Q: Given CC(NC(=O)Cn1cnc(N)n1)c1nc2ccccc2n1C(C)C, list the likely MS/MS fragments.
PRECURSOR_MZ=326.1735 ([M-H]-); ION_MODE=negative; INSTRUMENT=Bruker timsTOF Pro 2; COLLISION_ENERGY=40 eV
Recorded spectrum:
83.0369=8
117.0460=100
140.0575=4
142.0409=16
143.0613=11
158.0728=7
160.0881=98
185.0595=6
CCS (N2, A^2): 182.1
